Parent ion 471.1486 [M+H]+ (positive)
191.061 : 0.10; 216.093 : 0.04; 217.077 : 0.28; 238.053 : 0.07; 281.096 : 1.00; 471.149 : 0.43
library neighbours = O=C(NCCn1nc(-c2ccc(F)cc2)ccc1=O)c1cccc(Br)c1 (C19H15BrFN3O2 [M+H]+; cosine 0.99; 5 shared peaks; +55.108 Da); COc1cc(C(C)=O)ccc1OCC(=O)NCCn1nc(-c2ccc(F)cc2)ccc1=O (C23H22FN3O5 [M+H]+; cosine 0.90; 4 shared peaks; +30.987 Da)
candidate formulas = C14H22F4N10S2 (+1.4 ppm), C23H23FN4O4S (-2.3 ppm), C24H27N2O4PS (-3.4 ppm), C12H29Cl2FN8O4S (+4.2 ppm); 179 CHNOPSFCl formulas within 5 ppm
formula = C23H23FN4O4S
fragments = 281.096 C13H17N2O3S+; 217.077 C12H10FN2O+; 191.061 C10H8FN2O+
smiles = O=C(NCCn1nc(-c2ccc(F)cc2)ccc1=O)c1ccc(S(=O)(=O)N2CCCC2)cc1
instrument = Orbitrap ID-X
collision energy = NCE 20
